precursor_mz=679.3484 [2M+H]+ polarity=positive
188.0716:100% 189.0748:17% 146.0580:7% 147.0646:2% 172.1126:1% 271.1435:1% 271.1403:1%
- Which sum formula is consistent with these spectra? C18H21N5O2
- Present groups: amide; benzene ring; piperidine
- Resolved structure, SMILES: n1cnn(C2CCCN(C(=O)c3ccc4c(c3)CCN4C(C)=O)C2)c1
- Exam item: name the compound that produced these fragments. 1-{5-[3-(1H-1,2,4-triazol-1-yl)piperidine-1-carbonyl]-2,3-dihydro-1H-indol-1-yl}ethan-1-one
- MS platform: Bruker timsTOF Pro 2
- CE: 60 eV
- Collision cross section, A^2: 251.2
